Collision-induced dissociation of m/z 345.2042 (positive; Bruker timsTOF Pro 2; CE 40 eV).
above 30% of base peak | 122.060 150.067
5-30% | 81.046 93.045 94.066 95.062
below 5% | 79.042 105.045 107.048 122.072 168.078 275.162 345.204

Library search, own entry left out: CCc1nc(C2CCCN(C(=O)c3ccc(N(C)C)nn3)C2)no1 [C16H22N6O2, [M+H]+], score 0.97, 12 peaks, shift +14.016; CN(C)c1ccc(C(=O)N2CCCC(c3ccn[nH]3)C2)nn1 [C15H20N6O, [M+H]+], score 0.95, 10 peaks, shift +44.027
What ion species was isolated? [M+H]+
Neutral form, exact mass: 344.1961
Formulas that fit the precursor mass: C17H24N6O2 (+2.5 ppm), C14H30F2N2O3S (+7.0 ppm), C10H29N6O5P (+9.4 ppm); 38 CHNOPSFCl formulas within 10 ppm
From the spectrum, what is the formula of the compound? C17H24N6O2
Assigned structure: CC(C)c1nc(C2CCCN(C(=O)c3ccc(N(C)C)nn3)C2)no1
